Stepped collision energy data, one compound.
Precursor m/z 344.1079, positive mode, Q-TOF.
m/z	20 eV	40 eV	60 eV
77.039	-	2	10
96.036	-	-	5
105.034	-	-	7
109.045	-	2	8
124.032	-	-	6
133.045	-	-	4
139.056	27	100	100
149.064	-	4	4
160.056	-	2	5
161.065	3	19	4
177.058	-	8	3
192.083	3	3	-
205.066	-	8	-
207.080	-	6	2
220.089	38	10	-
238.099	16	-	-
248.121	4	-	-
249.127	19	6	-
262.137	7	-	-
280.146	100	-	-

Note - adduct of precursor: [M+H]+
What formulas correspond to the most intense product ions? 139.056 C8H8FO+
Based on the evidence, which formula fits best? C14H18FN3O4S
Putative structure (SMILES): CCCn1c(CO)nnc1S(=O)(=O)Cc1ccc(OC)c(F)c1
